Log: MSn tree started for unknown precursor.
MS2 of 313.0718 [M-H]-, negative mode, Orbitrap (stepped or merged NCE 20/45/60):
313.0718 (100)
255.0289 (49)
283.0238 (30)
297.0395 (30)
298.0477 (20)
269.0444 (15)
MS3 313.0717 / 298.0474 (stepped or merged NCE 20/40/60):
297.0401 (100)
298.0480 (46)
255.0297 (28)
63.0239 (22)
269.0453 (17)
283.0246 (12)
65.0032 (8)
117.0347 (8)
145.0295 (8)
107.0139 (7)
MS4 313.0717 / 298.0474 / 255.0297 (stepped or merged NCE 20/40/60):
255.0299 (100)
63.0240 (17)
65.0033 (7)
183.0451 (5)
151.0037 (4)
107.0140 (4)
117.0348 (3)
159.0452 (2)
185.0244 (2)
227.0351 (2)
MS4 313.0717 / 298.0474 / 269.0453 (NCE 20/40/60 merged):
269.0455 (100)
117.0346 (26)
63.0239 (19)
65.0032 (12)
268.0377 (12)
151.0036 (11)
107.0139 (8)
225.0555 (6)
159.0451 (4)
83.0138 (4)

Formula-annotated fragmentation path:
C17H13O6-, minus CH3 gives C16H10O6-, minus C2H3O gives C14H7O5-
C17H13O6-, minus CH3 gives C16H10O6-, minus CHO gives C15H9O5-
Question: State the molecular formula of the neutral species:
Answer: C17H14O6
Question: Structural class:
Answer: Phenylpropanoids and polyketides > Flavonoids
Question: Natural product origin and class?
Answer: Shikimates and Phenylpropanoids > Flavonoids
Question: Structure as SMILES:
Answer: COc1cc(O)c2c(=O)cc(-c3ccc(O)c(OC)c3)oc2c1
Question: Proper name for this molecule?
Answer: Velutin
Question: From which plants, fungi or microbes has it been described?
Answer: Lethedon tannensis, Artemisia gmelinii, Vernonanthura nudiflora and others
